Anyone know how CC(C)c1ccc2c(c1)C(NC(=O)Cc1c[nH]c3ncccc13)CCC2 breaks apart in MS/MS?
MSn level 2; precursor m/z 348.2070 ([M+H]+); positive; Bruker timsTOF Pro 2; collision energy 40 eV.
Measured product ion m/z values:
> 30 % | 131.0606 [C8H7N2+] 176.0822 [C9H10N3O+] 348.2075 [C22H26N3O+]
5–30 % | 131.0859 [C10H11+] 133.0750 [C8H9N2+] 159.0556 [C9H7N2O+] 173.1326 [C13H17+] 188.1435 [C13H18N+]
≤ 5 % | 117.0699 [C9H9+] 129.0701 [C10H9+] 214.1232 [C14H16NO+]
